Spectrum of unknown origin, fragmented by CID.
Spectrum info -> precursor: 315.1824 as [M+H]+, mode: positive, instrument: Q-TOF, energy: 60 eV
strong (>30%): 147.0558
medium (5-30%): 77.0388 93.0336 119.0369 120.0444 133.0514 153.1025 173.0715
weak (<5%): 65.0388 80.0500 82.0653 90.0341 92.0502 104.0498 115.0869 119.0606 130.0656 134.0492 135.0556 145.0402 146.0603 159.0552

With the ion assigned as [M+H]+, the free molecule has mass 315.1824 - 1.0073 = 314.1751.
27 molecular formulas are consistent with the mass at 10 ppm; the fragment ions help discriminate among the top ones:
C17H22N4O2 +2.7 ppm, 96%
C9H27ClN8S -5.3 ppm, 45%
C12H23ClN8 +5.4 ppm, 71%
C10H19FN10O +7.6 ppm, 87%
The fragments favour C17H22N4O2 (+2.7 ppm; RDBE 9).
Annotated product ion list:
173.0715 C10H9N2O+, loss of C7H14N2O
153.1025 C8H13N2O+, loss of C9H10N2O
147.0558 C8H7N2O+, loss of C9H16N2O
135.0556 C7H7N2O+, loss of C10H16N2O
120.0444 C7H6NO+, loss of C10H17N3O
93.0336 C6H5O+, loss of C11H18N4O
90.0341 C6H4N+, loss of C11H19N3O2
80.0500 C5H6N+, loss of C12H17N3O2
77.0388 C6H5+, loss of C11H18N4O2; phenyl
Pretty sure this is CCN1CCN(C2CCN(c3nc4ccccc4o3)CC2)C1=O - formula checks out as C17H22N4O2.
